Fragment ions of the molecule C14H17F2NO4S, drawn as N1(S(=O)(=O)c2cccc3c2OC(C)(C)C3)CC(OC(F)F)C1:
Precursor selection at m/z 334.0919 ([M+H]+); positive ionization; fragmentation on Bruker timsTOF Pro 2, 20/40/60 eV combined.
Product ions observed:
++ [5–30 %]:
117.0704 [C9H9+],131.0497,146.0731 [C10H10O+],147.0810 [C10H11O+]
+++ [> 30 %]:
91.0544 [C7H7+],119.0861,211.0431,334.0924 [C14H18F2NO4S+]
CCS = 167.7
